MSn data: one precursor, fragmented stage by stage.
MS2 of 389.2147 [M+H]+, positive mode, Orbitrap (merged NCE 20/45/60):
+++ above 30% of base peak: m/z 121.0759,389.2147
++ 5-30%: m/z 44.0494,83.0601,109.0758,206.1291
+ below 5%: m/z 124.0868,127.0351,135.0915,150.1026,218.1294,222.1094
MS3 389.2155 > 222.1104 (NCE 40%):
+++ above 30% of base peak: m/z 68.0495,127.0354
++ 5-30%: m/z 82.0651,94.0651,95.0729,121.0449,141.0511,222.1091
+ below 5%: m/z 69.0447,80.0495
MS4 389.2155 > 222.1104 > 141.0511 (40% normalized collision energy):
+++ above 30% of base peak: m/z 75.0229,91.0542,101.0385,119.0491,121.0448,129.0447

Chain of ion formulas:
C21H27F2N4O+ -(C8H13N3O)-> C13H14F2N+ -(C5H7N)-> C8H7F2+
{"formula": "C21H26F2N4O", "smiles": "Cn1ccnc1C1CN(CCCc2c(F)cccc2F)CC1NC(=O)C1CC1"}
